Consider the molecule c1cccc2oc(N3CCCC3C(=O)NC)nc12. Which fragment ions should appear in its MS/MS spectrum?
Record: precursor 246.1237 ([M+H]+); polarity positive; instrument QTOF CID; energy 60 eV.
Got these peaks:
5-30%: 77.038, 93.033, 105.045, 115.055, 120.045, 132.045, 134.048, 147.057, 159.056, 160.076, 170.060, 171.057, 187.087 | 30-100%: 90.034, 135.056, 145.040
Collision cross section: 152.5
